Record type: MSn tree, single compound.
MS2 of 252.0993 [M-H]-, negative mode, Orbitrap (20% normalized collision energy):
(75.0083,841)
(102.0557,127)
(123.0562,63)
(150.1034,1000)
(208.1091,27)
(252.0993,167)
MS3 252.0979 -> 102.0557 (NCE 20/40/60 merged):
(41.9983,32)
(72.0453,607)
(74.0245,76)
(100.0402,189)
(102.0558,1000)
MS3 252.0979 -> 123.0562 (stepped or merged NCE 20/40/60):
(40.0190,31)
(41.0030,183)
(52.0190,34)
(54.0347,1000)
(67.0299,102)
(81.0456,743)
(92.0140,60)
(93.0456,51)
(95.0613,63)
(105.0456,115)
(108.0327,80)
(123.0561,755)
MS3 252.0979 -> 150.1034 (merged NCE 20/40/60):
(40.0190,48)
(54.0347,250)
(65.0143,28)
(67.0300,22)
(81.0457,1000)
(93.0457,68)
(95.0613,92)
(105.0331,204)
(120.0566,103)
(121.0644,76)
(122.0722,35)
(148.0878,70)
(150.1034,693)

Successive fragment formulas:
C11H14N3O4- -(C7H6N2O2)-> C4H8NO2-
C11H14N3O4- -(C5H7NO3)-> C6H7N2O-
C11H14N3O4- -(C3H2O4)-> C8H12N3-
Formula: C11H15N3O4
Smiles: CCN1C(=O)COC(C(=O)O)C1c1ccnn1C
